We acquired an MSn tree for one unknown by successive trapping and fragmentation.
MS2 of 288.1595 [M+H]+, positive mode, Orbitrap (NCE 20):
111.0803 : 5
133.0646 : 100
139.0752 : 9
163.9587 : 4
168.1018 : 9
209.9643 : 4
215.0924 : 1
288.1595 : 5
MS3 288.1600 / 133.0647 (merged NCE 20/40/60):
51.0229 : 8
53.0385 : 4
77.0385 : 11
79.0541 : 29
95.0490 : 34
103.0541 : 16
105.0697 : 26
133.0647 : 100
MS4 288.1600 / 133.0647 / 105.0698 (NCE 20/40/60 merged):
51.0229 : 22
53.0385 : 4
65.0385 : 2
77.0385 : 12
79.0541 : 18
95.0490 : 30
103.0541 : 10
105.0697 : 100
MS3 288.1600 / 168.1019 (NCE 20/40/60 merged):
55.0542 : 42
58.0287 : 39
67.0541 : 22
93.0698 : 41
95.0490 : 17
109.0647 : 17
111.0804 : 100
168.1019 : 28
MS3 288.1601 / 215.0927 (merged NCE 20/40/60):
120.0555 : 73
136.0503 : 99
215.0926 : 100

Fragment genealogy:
C17H22NO3+, minus C8H13NO2 gives C9H9O+, minus CO gives C8H9+
C17H22NO3+, minus C8H8O gives C9H14NO2+
C17H22NO3+, minus C4H9O gives C13H13NO2+
1. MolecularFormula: C17H21NO3
2. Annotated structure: O=C(NCc1cccc2c1OCC2)C12CCCC1OCC2
